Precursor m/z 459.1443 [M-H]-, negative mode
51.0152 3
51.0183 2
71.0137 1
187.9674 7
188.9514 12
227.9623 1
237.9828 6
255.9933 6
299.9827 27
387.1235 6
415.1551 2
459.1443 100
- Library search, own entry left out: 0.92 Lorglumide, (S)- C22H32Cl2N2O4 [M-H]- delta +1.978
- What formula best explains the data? C21H30Cl2N2O5
- Determine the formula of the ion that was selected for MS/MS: C21H29Cl2N2O5-
- Fragmentation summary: 387.1235 C18H25Cl2N2O3-; 299.9827 C12H8Cl2NO4-; 255.9933 C11H8Cl2NO2-; 237.9828 C11H6Cl2NO-; 187.9674 C7H4Cl2NO-
- Ontology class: Organic acids and derivatives > Carboxylic acids and derivatives > Amino acids, peptides, and analogues
- Structure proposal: C(CCC(=O)O)(NC(=O)c1ccc(Cl)c(Cl)c1)C(=O)N(CCCCC)CCCOC
- Best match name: Loxiglumide
- MS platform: Orbitrap ID-X
- Collision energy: NCE 20
